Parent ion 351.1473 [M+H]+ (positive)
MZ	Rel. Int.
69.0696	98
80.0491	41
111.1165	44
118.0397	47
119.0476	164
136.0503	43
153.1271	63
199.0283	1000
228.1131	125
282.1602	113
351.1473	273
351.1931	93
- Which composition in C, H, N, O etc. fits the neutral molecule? C16H22N4O3S
- Structure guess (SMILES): CC1(C)CCCCC1CC(=O)NS(=O)(=O)c1ccc2n[nH]nc2c1
- Instrument: Orbitrap ID-X
- Which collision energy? NCE 20/30/60 merged
